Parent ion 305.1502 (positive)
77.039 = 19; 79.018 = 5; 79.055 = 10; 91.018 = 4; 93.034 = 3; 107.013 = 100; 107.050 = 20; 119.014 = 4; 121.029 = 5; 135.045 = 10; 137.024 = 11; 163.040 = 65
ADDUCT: [M+H]+
NEUTRAL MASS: 304.1423
FORMULA: C16H20N2O4
FRAGMENTS: 163.040 C9H7O3+, 107.050 C7H7O+, 107.013 C6H3O2+
DIAGNOSTIC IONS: 77.039 = phenyl
SMILES: CN1CCC(CNC(=O)c2cccc3c2OCCO3)CC1=O
INSTRUMENT: Bruker timsTOF Pro 2
COLLISION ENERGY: 60 eV
